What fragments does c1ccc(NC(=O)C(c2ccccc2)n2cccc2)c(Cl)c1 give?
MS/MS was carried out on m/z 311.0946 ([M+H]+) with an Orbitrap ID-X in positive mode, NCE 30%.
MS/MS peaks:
major [30-100%]: 156.0805 [C11H10N+] 166.0052 [C8H5ClNO+] 216.0573 [C13H11ClN+] | moderate [5-30%]: 244.0520 [C14H11ClNO+] 311.0943 [C18H16ClN2O+] | minor [0-5%]: 159.0913
